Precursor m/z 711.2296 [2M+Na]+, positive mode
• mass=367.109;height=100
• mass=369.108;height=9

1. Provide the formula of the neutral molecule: C18H20N2O3S
2. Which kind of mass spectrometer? Bruker timsTOF Pro 2
3. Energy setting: 20/40/60 eV combined
4. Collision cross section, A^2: 269.0
